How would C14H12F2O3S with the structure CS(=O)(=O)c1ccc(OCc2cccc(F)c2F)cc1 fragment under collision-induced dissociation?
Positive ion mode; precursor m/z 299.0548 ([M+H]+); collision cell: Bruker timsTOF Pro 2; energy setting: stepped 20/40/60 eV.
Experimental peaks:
mz_values: [101.0199, 107.0295, 127.0358, 170.0529, 172.0196, 220.0696, 299.0550]
intensity_values: [86, 54, 999, 23, 21, 34, 269]
Ion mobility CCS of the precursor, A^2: 169.2
